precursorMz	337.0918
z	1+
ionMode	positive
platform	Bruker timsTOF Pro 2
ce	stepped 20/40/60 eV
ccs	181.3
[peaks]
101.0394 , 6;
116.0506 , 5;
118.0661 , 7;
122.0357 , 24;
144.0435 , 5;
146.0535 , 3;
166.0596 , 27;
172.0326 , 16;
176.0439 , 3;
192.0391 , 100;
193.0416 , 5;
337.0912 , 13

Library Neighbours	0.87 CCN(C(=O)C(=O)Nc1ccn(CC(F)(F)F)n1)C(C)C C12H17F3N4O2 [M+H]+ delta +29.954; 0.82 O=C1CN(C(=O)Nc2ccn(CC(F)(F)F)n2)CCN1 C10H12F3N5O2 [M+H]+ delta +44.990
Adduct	[M+H]+
Candidate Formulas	C12H21ClN4OS2 (0.0 ppm), C15H11F3N4O2 (+3.3 ppm), C12H18ClFN4O2S (+6.6 ppm), C10H14F2N6O3S (+8.7 ppm); 95 CHNOPSFCl formulas within 10 ppm
Formula	C15H11F3N4O2
Fragments	192.0391 C6H5F3N3O+; 166.0596 C5H7F3N3+; 144.0435 C9H6NO+
Groups	amide, benzene ring, pyrazole, trifluoromethyl, alkyne
Smiles	C#Cc1cccc(NC(=O)C(=O)Nc2ccn(CC(F)(F)F)n2)c1
